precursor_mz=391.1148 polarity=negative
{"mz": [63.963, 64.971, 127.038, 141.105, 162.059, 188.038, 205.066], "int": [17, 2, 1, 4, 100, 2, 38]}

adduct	[M+HCOO]-
neutral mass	346.1163
formula	C15H20F2N2O3S
smiles	O=C(NCCc1ccc(F)c(F)c1)NCC1CCS(=O)(=O)CC1
name	3-[2-(3,4-difluorophenyl)ethyl]-1-[(1,1-dioxo-1lambda6-thian-4-yl)methyl]urea
instrument	Bruker timsTOF Pro 2
collision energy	40 eV
ccs	189.7
